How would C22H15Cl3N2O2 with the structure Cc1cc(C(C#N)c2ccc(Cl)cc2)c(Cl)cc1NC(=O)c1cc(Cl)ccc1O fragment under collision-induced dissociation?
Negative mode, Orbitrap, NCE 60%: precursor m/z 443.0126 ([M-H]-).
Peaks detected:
- Dominant (> 30 %): 126.9951 [C6H4ClO-] / 326.0365 / 362.0127 [C21H10Cl2NO-]
